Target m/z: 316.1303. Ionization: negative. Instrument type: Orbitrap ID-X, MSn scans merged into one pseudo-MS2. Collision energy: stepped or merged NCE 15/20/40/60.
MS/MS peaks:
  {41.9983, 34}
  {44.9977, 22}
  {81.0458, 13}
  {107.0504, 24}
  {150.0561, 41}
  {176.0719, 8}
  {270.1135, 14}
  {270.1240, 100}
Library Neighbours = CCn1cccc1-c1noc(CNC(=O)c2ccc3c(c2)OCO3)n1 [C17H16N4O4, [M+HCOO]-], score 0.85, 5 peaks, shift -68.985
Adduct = [M+HCOO]-
Candidate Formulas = C15H17N3O2 (+0.1 ppm), C7H19ClFN7O (-1.0 ppm), C8H17N9S (-2.5 ppm); 10 CHNOPSFCl formulas within 5 ppm
Formula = C15H17N3O2
Neutral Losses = CH2O2 (formic acid from the adduct) to 270.1240
Smiles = COc1cccc(C(=O)NC2CCc3nc[nH]c3C2)c1
